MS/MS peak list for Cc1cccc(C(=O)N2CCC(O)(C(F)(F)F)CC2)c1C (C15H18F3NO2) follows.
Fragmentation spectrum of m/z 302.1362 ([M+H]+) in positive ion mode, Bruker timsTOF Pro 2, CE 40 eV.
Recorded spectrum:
intense [30-100%] at m/z 105.0705, 133.0655.
moderate [5-30%] at m/z 115.0359 [C6H5F2+], 125.0214 [C4H4F3O+], 132.0623 [C6H8F2N+], 135.0425 [C6H6F3+], 196.0589 [C7H9F3NO2+], 302.1366 [C15H19F3NO2+].
